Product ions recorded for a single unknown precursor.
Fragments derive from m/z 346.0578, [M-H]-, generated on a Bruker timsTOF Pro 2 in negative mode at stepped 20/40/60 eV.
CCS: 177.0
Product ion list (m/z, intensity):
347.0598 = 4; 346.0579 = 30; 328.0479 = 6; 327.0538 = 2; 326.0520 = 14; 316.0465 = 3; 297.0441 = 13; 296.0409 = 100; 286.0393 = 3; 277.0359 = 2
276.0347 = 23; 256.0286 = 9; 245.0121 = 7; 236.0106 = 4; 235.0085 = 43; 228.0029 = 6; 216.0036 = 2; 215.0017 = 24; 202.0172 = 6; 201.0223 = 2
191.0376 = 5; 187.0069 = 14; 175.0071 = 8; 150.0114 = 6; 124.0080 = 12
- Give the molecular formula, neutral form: C14H13ClF3N3O2
- Give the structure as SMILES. Cc1nn(-c2ccc(Cl)cc2)cc1C(=O)NC(CO)C(F)(F)F
- Identified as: 1-(4-chlorophenyl)-3-methyl-N-[(2R)-1,1,1-trifluoro-3-hydroxypropan-2-yl]-1H-pyrazole-4-carboxamide
